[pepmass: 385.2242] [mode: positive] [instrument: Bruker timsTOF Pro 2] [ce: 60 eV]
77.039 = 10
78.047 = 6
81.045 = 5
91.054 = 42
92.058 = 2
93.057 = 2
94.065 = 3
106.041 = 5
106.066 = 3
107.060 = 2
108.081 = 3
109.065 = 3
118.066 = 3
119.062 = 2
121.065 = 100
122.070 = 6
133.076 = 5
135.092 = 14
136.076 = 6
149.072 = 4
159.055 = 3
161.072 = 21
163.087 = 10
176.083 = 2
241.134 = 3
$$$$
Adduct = [M+H]+
Formula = C21H28N4O3
Smiles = COc1cccc(CNCC2CCn3ncc(C(=O)N4CCOCC4)c3C2)c1
Name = [(3-methoxyphenyl)methyl]({[3-(morpholine-4-carbonyl)-4H,5H,6H,7H-pyrazolo[1,5-a]pyridin-5-yl]methyl})amine
